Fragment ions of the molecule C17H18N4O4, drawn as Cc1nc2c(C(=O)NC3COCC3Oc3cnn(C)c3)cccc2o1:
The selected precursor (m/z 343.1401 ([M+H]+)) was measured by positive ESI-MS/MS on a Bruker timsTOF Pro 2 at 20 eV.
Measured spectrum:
139.0871, 2 "C7H11N2O+"
149.0715, 2 "C8H9N2O+"
160.0398, 100 "C9H6NO2+"
167.0820, 19 "C8H11N2O2+"
177.0662, 6 "C9H9N2O2+"
178.0501, 4
325.1303, 17 "C17H17N4O3+"
343.1409, 73 "C17H19N4O4+"
Collision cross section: 172.6
